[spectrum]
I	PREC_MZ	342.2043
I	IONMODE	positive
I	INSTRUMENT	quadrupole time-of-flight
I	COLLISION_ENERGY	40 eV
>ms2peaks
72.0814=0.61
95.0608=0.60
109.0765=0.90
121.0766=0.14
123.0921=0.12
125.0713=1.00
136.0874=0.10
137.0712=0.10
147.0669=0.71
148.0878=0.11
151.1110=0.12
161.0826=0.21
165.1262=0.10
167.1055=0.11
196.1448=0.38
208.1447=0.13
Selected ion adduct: [M+H]+
Elemental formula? C17H23N7O
Peak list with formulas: 196.1448 C10H18N3O+, 161.0826 C8H9N4+, 147.0669 C7H7N4+, 125.0713 C6H9N2O+, 121.0766 C7H9N2+, 109.0765 C6H9N2+, 95.0608 C5H7N2+, 72.0814 C4H10N+
Seeing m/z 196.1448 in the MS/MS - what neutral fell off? C7H6N4
Groups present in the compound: tertiary amine, nitrile, morpholine, pyrazole, pyrimidine
Which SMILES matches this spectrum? CCN1CCOC(CNc2nc(C)cc(C#N)n2)C1c1cnn(C)c1
